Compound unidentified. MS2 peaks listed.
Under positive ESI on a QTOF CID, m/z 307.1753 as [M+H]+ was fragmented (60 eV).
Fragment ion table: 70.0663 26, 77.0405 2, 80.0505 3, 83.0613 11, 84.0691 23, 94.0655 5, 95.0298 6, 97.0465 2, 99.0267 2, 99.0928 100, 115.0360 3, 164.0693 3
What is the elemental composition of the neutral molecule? C13H21F3N4O
Functional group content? amide, secondary amine, tertiary amine, piperidine, piperazine, pyrrolidine, trifluoromethyl
What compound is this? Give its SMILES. O=C(CN1CCNCC1)NCC12CNCC1(C(F)(F)F)C2
